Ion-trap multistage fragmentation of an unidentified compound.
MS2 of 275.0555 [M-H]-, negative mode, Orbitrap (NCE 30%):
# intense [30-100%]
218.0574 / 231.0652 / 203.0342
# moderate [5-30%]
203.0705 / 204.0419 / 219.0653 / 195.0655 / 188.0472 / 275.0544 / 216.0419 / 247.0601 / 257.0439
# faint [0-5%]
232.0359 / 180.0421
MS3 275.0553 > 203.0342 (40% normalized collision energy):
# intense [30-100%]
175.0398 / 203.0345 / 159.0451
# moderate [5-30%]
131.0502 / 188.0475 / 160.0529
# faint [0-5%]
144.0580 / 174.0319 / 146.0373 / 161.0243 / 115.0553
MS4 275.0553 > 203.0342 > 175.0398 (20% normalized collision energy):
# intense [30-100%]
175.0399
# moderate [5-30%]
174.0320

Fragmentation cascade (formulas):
C14H11O6- -(C3H4O2)-> C11H7O4- -(CO)-> C10H7O3-
Q: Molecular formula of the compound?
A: C14H12O6
Q: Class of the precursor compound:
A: Organoheterocyclic compounds > Benzofurans > Benzofuranones
Q: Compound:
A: Talaroflavone
Q: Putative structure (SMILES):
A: COc1cc(O)c2c(c1)C1(OC2=O)C(C)=CC(=O)C1O
Q: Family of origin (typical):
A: Pleosporaceae
